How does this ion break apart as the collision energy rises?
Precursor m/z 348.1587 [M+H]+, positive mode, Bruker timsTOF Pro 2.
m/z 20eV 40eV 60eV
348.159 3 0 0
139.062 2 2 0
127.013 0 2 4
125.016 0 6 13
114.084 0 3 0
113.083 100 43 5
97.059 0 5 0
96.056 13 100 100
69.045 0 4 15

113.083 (C4H9N4+) dominates at low energy and 96.056 (C4H6N3+) at high energy.
Suggest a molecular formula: C17H22ClN5O. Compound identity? 1-{[1-(3-chlorophenyl)cyclopentyl]methyl}-3-[(1-methyl-1H-1,2,4-triazol-3-yl)methyl]urea. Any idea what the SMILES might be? Cn1cnc(CNC(=O)NCC2(c3cccc(Cl)c3)CCCC2)n1.
